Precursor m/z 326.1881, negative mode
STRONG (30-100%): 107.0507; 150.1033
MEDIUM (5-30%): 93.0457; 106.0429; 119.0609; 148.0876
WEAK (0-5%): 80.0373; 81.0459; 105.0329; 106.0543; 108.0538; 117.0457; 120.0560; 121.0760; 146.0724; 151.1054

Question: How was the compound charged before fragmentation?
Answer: [M-H]-
Question: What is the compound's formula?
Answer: C19H25N3O2
Question: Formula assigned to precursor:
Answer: C19H24N3O2-
Question: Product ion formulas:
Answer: 150.1033 C8H12N3-, 148.0876 C8H10N3-, 107.0507 C7H7O-, 106.0429 C5H4N3-, 93.0457 C5H5N2-
Question: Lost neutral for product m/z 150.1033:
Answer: C11H12O2
Question: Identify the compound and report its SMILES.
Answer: c1cccc(C)c1OC(CC)C(=O)N1CCCC(c2ncc[nH]2)C1
Question: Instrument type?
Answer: Bruker timsTOF Pro 2
Question: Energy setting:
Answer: 60 eV
Question: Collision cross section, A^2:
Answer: 180.1
